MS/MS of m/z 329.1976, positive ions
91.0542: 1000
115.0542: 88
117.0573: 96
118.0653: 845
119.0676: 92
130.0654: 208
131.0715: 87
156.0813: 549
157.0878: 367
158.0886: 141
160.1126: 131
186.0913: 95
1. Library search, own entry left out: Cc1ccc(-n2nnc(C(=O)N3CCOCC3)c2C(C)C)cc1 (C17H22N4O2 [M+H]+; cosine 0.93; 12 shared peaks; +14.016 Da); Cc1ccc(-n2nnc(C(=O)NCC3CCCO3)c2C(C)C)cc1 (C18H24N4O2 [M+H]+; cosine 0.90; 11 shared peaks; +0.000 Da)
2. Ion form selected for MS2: [M+H]+
3. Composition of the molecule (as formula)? C18H24N4O2
4. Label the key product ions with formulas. 91.0542 C7H7+
5. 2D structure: CC1CN(C(=O)c2nnn(-c3ccc(C)cc3)c2C(C)C)CCO1
6. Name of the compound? 2-methyl-4-[1-(4-methylphenyl)-5-(propan-2-yl)-1H-1,2,3-triazole-4-carbonyl]morpholine
7. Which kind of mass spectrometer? Bruker timsTOF Pro 2
8. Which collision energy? 60 eV
9. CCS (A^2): 181.8
